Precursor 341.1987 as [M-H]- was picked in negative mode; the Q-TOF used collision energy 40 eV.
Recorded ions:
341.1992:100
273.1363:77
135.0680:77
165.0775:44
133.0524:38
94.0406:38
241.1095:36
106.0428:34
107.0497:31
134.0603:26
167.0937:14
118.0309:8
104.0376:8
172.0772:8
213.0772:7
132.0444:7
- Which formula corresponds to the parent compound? C19H26N4O2
- What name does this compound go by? 4-[(3S,4S)-1-{[3-(cyclopentyloxy)phenyl]methyl}-4-methoxypyrrolidin-3-yl]-1H-1,2,3-triazole
- Any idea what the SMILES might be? COC1CN(Cc2cccc(OC3CCCC3)c2)CC1c1c[nH]nn1
